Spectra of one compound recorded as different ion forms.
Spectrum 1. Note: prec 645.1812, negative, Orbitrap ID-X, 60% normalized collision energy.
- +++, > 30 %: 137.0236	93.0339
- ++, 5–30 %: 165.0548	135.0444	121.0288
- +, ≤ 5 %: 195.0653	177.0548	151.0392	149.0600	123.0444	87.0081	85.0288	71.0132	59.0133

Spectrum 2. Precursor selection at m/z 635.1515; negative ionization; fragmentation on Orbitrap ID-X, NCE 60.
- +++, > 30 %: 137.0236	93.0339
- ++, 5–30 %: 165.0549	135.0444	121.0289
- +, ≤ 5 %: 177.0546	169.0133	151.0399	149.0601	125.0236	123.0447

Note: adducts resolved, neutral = 600.1830 from 645.1812 as [M+HCOO]-; 600.1821 from 635.1515 as [M+Cl]-.
1. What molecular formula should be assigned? C30H32O13
2. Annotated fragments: from the [M+Cl]- precursor, 165.0549 C9H9O3-; 137.0236 C7H5O3-; 135.0444 C8H7O2-; 121.0289 C7H5O2-; 93.0339 C6H5O-
3. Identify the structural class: Lipids and lipid-like molecules > Prenol lipids
4. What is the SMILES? CC12CC3(O)OC(O1)C1(COC(=O)c4ccc(O)cc4)C3CC21OC1OC(COC(=O)c2ccccc2)C(O)C(O)C1O
5. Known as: Benzoyloxypaeoniflorin
